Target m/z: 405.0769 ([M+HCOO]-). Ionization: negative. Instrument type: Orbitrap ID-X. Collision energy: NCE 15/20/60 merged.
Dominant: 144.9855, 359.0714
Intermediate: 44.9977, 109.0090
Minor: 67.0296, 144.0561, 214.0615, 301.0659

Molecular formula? C17H14ClFN4O2. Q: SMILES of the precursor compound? O=C(COc1ccc(F)cc1Cl)NCc1ccc(-n2ccnc2)nc1.
